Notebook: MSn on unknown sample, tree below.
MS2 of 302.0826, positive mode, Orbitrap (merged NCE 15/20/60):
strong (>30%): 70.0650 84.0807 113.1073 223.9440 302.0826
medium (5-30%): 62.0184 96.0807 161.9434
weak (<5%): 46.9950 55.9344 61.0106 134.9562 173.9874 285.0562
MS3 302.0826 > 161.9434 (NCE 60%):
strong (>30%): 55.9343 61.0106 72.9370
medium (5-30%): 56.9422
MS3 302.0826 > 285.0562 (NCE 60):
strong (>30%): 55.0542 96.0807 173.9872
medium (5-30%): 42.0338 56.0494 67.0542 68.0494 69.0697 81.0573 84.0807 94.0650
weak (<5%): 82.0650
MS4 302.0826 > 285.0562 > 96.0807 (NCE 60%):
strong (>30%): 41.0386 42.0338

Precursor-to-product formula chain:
C13H18Cl2N3O+ -(H3N)-> C13H15Cl2N2O+ -(C7H5Cl2NO)-> C6H10N+
{"adduct": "[M+H]+", "formula": "C13H17Cl2N3O", "smiles": "N1(CC(=O)Nc2cc(Cl)ccc2Cl)CCC(CN)C1"}
